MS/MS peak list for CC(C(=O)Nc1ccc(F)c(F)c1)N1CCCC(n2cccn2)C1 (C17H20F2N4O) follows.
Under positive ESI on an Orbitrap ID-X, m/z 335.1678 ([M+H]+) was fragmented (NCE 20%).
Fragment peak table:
peaks = [(84.0805, 2), (110.0961, 12), (138.0911, 3), (178.1338, 15), (267.1304, 100), (335.1676, 31)]
